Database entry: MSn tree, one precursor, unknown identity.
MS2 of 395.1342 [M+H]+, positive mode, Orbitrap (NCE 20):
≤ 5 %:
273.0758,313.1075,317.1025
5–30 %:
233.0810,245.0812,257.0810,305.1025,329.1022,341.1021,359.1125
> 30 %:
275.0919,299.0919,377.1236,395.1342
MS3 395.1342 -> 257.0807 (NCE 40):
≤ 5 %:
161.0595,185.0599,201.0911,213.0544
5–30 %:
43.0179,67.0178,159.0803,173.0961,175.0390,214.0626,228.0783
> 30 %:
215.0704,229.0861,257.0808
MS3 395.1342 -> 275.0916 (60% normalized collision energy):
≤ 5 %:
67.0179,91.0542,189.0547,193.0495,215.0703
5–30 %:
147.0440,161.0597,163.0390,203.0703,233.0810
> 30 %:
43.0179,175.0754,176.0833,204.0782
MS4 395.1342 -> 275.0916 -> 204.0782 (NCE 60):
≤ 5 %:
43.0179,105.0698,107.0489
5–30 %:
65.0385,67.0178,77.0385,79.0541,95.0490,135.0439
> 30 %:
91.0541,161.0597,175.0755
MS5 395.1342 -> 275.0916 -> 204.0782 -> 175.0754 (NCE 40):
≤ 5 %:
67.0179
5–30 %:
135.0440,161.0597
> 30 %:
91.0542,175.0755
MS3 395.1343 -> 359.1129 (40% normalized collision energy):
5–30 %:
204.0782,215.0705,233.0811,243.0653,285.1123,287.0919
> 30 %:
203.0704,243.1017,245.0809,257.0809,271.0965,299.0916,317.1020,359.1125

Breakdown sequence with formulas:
C19H23O9+ -(C4H10O5)-> C15H13O4+
C19H23O9+ -(C4H8O4)-> C15H15O5+ -(C3H3O2)-> C12H12O3+ -(CHO)-> C11H11O2+
C19H23O9+ -(H4O2)-> C19H19O7+
formula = C19H22O9
class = Organooxygen compounds / Carbohydrates and carbohydrate conjugates
smiles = CC(=O)Cc1cc(=O)c2c(C)cc(O)c(C3OC(CO)C(O)C(O)C3O)c2o1
name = Aloeresin B
reported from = Aloe vera, Aloe ferox, Aloe arborescens, Aloe africana and 25 more
